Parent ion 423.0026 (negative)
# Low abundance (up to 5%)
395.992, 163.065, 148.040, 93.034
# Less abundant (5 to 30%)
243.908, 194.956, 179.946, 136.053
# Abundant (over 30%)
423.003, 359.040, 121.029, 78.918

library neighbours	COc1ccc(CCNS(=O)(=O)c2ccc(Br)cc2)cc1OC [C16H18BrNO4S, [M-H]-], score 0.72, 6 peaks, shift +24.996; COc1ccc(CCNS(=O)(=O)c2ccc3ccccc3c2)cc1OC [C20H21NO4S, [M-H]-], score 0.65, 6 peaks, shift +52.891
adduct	[M-H]-
neutral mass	424.0092
formula	C17H17BrN2O4S
diagnostic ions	78.918 = bromide
smiles	COc1ccc(CCNS(=O)(=O)c2cccc(Br)c2C#N)cc1OC
instrument	Bruker timsTOF Pro 2
collision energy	stepped 20/40/60 eV
ccs	198.6
